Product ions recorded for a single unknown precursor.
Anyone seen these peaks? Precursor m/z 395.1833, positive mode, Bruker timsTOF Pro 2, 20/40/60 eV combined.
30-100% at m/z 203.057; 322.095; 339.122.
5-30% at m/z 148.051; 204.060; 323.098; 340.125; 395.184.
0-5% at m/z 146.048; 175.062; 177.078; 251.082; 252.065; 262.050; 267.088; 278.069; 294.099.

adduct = [M+H]+
formula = C20H22N6O3
name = N-[3-(tert-butylcarbamoyl)phenyl]-5-methyl-1-(6-oxo-1,6-dihydropyridazin-3-yl)-1H-pyrazole-4-carboxamide
smiles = Cc1c(C(=O)Nc2cccc(C(=O)NC(C)(C)C)c2)cnn1-c1ccc(=O)[nH]n1
